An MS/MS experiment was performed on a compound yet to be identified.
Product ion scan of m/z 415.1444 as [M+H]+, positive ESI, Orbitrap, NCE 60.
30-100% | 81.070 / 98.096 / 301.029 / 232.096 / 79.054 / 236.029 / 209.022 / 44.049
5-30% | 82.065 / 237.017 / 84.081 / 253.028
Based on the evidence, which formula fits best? C17H20F6N2O3. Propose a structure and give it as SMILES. C(F)(F)(F)COc1ccc(OCC(F)(F)F)c(C(=O)NCC2CCCCN2)c1. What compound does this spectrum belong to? flecainide.
